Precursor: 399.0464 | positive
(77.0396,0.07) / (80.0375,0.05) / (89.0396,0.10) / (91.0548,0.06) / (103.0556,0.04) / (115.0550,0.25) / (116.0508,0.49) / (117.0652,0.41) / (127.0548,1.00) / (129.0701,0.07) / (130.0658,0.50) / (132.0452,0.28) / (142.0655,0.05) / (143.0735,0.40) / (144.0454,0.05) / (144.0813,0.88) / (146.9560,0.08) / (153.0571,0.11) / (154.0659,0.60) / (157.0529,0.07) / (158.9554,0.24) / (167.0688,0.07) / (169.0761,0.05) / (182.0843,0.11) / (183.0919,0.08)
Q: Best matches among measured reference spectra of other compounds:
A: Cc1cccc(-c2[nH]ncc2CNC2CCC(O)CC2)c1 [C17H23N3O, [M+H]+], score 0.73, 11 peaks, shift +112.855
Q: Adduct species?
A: [M+H]+
Q: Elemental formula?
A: C18H15BrN4O2
Q: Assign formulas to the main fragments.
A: 154.0659 C11H8N+, 144.0813 C10H10N+, 127.0548 C10H7+
Q: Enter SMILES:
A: O=C(c1cc(Cn2cc(Br)cn2)on1)N1CC2(CC2)c2ccccc21
Q: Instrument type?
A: Bruker timsTOF Pro 2
Q: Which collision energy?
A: 60 eV
Q: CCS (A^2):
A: 188.7
